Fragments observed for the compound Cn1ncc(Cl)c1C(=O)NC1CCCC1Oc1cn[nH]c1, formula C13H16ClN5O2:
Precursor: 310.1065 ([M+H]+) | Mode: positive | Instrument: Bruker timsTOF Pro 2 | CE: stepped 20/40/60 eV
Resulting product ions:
80.038 27; 85.041 32; 87.996 29; 143.002 999; 160.028 64; 226.075 280; 310.107 57
